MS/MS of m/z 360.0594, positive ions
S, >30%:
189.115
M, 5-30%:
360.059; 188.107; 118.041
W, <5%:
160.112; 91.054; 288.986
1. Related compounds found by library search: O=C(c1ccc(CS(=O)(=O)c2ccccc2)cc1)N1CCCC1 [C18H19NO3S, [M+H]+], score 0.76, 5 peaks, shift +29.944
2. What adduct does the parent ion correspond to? [M+H]+
3. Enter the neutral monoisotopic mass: 359.0521
4. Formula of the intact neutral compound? C18H18BrNO2
5. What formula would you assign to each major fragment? 189.115 C12H15NO+, 188.107 C12H14NO+, 160.112 C11H14N+, 118.041 C8H6O+
6. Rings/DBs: 10
7. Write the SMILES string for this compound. c1cc(Br)ccc1OCc1ccc(C(=O)N2CCCC2)cc1
8. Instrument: Orbitrap ID-X
9. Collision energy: NCE 30
